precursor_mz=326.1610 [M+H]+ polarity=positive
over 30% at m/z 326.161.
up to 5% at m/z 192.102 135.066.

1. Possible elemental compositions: C17H19N5O2 (-0.5 ppm), C12H20ClN9 (+2.2 ppm), C12H19F4N5O (+3.5 ppm), C14H20FN5O3 (-4.0 ppm); 15 CHNOPSFCl formulas within 5 ppm
2. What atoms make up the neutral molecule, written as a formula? C17H19N5O2
3. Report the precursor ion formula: C17H20N5O2+
4. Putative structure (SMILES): COc1cc2c(cc1OC)CN(c1ccc3nnc(C)n3n1)CC2
5. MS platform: Orbitrap ID-X
6. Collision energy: NCE 20%
